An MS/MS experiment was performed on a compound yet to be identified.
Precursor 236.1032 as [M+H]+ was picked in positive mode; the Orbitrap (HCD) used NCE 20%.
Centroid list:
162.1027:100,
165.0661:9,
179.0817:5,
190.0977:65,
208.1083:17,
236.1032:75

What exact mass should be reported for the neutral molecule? 235.0957. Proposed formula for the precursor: C11H14N3O3+. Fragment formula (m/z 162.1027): C9H12N3+. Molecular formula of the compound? C11H13N3O3. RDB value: 7. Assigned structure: C1C(=O)N(C)CCN1c1cccc(C(=O)O)n1.
